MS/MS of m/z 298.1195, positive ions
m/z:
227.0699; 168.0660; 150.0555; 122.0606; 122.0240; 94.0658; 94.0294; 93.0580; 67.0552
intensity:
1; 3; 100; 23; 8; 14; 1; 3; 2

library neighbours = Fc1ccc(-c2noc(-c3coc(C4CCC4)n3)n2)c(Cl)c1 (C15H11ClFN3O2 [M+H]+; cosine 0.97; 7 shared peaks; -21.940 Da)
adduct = [M+H]+
candidate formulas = C13H22ClF2NS (-2.5 ppm), C16H15N3O3 (+3.0 ppm), C11H16ClN7O (+5.8 ppm), C11H21FNO5P (-6.4 ppm); 31 CHNOPSFCl formulas within 10 ppm
formula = C16H15N3O3
precursor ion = C16H16N3O3+
smiles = COc1cccc(-c2noc(-c3coc(C4CCC4)n3)n2)c1
instrument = Bruker timsTOF Pro 2
collision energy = 40 eV
ccs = 172.4
